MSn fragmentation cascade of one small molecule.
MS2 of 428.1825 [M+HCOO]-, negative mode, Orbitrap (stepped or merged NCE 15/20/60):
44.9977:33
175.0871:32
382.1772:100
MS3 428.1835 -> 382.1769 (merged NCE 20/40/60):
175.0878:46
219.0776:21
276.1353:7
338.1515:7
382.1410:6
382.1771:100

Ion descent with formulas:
C22H26N3O6- -(CH2O2)-> C21H24N3O4-
{"formula": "C21H25N3O4", "smiles": "c1(CN(CCO)C(=O)c2ccc3c(c2)NC(=O)C(C)N3C)ccccc1OC"}
